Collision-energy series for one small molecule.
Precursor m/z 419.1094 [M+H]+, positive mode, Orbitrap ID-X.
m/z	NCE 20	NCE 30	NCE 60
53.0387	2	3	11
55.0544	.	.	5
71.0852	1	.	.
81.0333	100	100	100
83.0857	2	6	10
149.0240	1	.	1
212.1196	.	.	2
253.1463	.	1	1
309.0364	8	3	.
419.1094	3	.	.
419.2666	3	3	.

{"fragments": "83.0857 C6H11+; 81.0333 C5H5O+; 53.0387 C4H5+", "formula": "C20H22N2O4S2", "smiles": "CS(=O)(=O)c1ccc2nc(N(Cc3ccco3)C(=O)C3CCCCC3)sc2c1"}
